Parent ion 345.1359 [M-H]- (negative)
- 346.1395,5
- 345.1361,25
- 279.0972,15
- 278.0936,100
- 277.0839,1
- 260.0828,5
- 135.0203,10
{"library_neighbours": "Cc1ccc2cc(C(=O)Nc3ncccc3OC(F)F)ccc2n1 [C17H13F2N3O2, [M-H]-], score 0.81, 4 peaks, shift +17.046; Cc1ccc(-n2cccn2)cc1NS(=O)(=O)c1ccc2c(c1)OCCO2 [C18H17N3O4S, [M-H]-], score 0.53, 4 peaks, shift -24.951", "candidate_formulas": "C20H18N4O2 (+0.6 ppm), C9H23FN6O5S (-0.8 ppm), C13H24F2O8 (-2.2 ppm), C15H18F4N4O (+4.3 ppm), C17H28ClO3P (-9.5 ppm); 72 CHNOPSFCl formulas within 10 ppm", "formula": "C20H18N4O2", "fragments": "278.0936 C16H12N3O2-, 260.0828 C16H10N3O-, 135.0203 C6H3N2O2-", "smiles": "Cc1cc(C(=O)Nc2ncccc2OCCCC#N)c2ccccc2n1", "name": "N-[3-(3-cyanopropoxy)pyridin-2-yl]-2-methylquinoline-4-carboxamide", "instrument": "Bruker timsTOF Pro 2", "collision_energy": "20 eV", "ccs": "185.3"}
